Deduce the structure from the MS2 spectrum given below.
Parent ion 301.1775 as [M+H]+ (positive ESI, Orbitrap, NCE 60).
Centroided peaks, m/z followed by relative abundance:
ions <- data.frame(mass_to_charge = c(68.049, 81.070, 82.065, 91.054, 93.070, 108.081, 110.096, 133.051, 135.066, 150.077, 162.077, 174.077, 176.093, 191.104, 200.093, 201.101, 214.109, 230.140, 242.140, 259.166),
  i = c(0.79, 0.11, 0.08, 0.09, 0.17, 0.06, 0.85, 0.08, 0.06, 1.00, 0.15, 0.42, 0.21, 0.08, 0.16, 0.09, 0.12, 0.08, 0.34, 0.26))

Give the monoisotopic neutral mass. 300.1699. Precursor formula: C15H21N6O+. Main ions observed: 259.166 C13H19N6+, 242.140 C13H16N5+, 176.093 C8H10N5+, 174.077 C8H8N5+, 150.077 C6H8N5+, 110.096 C7H12N+, 93.070 C7H9+, 68.049 C4H6N+. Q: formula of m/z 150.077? C6H8N5+. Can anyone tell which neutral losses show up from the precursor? C2H2O (ketene) to 259.166. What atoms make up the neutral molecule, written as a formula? C15H20N6O. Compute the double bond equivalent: 9. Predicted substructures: amide, pyrrolidine, imidazole, pyrimidine. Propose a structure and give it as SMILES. CC(=O)N1CC2CC(C)N(c3ncnc4ncn(C)c34)C2C1.
